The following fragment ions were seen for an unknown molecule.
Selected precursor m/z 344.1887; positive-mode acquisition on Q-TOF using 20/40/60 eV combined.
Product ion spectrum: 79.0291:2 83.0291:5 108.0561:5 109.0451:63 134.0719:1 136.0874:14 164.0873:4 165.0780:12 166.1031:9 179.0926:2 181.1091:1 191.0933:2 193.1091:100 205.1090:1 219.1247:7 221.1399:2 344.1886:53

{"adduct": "[M+H]+", "formula": "C18H22FN5O", "smiles": "CNC(=O)c1ccc(N2CCCN(Cc3ccccc3F)CC2)nn1"}
